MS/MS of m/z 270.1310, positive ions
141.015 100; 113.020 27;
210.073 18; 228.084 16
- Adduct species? [M+H]+
- Best-fit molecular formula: C14H17F2NO2
- Double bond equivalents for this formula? 6
- Inferred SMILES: CC(C)OC1CC(NC(=O)c2cccc(F)c2F)C1
- Instrument: Bruker timsTOF Pro 2
- Which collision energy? stepped 20/40/60 eV
- Collision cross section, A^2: 158.7
